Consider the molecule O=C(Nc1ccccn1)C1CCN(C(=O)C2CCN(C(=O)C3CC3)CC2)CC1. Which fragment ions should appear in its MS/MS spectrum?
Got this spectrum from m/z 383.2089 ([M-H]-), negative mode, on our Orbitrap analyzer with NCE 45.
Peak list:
>30%: 93.0453 [C5H5N2-] | 5-30%: 41.9980 [CNO-] 84.0449 [C4H6NO-] 110.0606 [C6H8NO-] 195.1133 [C10H15N2O2-] 204.1134 [C11H14N3O-] 289.1552 [C16H21N2O3-] | <5%: 152.1074 [C9H14NO-]
